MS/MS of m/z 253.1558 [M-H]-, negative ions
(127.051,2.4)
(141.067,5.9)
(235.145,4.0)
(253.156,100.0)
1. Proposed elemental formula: C13H22N2O3
2. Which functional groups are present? amide; lactam; alcohol
3. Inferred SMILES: C1CCC(O)(CNC(=O)C2CCC(=O)N2)CC1C
4. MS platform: Orbitrap ID-X
5. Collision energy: 20% (normalized)
